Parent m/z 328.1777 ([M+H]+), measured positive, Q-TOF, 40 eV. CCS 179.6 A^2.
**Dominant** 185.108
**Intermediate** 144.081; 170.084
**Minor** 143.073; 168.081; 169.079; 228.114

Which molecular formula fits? C17H21N5O2
Assigned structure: Cc1cc(C)n(-c2ccccc2CNC(=O)N2CCNC(=O)C2)n1
